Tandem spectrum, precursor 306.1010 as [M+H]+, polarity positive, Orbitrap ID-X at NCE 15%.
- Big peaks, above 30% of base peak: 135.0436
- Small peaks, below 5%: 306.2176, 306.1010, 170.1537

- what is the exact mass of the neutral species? 305.0946
- What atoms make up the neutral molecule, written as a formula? C13H15N5O2S
- Fragment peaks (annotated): 135.0436 C8H7O2+
- Proposed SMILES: COc1ccc(C(=O)N2CCSCC2c2nn[nH]n2)cc1
